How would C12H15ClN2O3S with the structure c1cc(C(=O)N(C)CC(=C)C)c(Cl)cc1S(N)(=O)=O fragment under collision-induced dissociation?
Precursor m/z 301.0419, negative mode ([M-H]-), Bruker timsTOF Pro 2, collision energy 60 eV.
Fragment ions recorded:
>30%	77.9652 [NO2S-] 88.0199 89.0272 145.0406
5-30%	78.9729 [HNO2S-] 146.0254 146.0492 188.9651
CCS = 170.9
